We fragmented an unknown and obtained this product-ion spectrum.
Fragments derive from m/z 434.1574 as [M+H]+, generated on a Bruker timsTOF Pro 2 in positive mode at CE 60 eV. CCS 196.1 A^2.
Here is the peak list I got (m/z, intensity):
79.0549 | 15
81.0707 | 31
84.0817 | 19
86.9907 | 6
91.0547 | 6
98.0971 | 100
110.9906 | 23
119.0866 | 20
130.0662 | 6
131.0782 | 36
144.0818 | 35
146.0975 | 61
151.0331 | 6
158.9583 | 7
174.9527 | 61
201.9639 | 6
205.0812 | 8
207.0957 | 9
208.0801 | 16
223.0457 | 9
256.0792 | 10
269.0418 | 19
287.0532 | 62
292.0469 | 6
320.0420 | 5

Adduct [M+H]+ -> M = 434.1574 - 1.0073 = 433.1501 Da
The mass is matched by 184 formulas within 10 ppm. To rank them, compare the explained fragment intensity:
C21H27N3O3S2 +1.7 ppm, 100%
C19H32NO4PS2 -2.1 ppm, 98%
C18H28FN3O4S2 -0.9 ppm, 96%
Top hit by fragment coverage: C21H27N3O3S2 [+1.7 ppm, RDBE 10]
Reading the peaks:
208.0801 C11H14NOS+, loss of C10H14N2O2S
174.9527 C5H3O3S2+, loss of C16H25N3
146.0975 C10H12N+, loss of C11H16N2O3S2
144.0818 C10H10N+, loss of C11H18N2O3S2
119.0866 C9H11+, loss of C12H17N3O3S2
110.9906 C5H3OS+, loss of C16H25N3O2S
98.0971 C6H12N+, loss of C15H16N2O3S2
84.0817 C5H10N+, loss of C16H18N2O3S2; tetrahydropyridinium (piperidine type)
81.0707 C6H9+, loss of C15H19N3O3S2
Explained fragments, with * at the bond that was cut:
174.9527 *C(=O)c1sccc1S(*)(=O)=O
146.0975 *N1CCc2cccc(C)c2C1
144.0818 *N1CCc2cccc(C)c2C1
110.9906 *C(=O)c1sccc1*
Formula C21H27N3O3S2 - structure Cc1cccc2c1CN(S(=O)(=O)c1ccsc1C(=O)NCC1CCCCN1)CC2.
